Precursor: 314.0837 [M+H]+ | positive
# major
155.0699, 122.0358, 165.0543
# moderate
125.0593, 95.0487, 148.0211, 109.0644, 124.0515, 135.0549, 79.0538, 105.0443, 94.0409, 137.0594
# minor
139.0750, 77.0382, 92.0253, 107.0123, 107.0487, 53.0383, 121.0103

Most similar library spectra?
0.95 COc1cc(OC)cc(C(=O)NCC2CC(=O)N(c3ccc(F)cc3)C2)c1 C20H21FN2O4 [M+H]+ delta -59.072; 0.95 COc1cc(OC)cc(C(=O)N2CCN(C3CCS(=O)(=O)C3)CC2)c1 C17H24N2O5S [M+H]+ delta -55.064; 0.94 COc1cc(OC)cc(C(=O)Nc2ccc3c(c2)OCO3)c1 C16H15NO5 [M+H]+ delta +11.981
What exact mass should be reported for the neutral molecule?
313.0773
Which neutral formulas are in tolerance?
C10H9F6N5 (+0.7 ppm), C17H15NO3S (-2.7 ppm), C11H14F3NO6 (-2.9 ppm), C9H14ClF2N5O3 (+3.5 ppm); 29 CHNOPSFCl formulas within 5 ppm
Proposed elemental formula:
C17H15NO3S
Which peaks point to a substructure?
77.0382 = phenyl
Annotated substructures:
amide; methoxy; benzene ring; thiophene
Translate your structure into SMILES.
O=C(Nc1ccc2sccc2c1)c1cc(OC)cc(OC)c1
Instrument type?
Orbitrap ID-X
Collision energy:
NCE 60%
